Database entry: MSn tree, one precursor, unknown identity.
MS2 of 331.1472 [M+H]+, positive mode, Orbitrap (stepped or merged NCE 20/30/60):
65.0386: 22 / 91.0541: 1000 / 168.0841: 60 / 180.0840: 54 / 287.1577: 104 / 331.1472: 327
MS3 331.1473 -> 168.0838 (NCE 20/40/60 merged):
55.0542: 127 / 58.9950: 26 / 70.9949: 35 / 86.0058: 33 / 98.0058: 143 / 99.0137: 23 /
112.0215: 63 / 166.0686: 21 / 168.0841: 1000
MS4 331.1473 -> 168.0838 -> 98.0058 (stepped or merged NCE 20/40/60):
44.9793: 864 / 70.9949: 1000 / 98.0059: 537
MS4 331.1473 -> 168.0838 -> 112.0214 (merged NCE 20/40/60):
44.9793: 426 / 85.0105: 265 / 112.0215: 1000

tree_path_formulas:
C18H23N2O2S+ -(C9H9NO2)-> C9H14NS+ -(C5H10)-> C4H4NS+
C18H23N2O2S+ -(C9H9NO2)-> C9H14NS+ -(C4H8)-> C5H6NS+
1. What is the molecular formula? C18H22N2O2S
2. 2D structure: O=C(NCc1nc(C2CCCCC2)cs1)OCc1ccccc1
3. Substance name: benzyl ((4-cyclohexylthiazol-2-yl)methyl)carbamate
